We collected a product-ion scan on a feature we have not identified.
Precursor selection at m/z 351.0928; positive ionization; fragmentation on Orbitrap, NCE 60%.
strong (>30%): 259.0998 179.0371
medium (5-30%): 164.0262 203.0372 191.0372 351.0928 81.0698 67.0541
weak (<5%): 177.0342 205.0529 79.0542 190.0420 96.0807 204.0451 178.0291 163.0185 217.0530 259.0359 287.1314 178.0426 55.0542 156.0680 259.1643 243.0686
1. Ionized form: [M+H]+
2. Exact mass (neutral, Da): 350.0856
3. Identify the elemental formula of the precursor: C17H20ClN2O2S+
4. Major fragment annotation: 259.0998 C15H16ClN2+; 203.0372 C11H8ClN2+; 191.0372 C10H8ClN2+; 179.0371 C9H8ClN2+; 164.0262 C9H7ClN+
5. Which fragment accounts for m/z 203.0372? C11H8ClN2+
6. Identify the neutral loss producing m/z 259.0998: C2H4O2S
7. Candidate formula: C17H19ClN2O2S
8. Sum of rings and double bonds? 9
9. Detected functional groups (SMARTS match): aniline nitrogen, benzene ring, pyridine, piperidine, aryl chloride
10. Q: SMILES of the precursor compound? O=S1(=O)CCC2(CCCN(c3ccnc4cc(Cl)ccc34)C2)C1
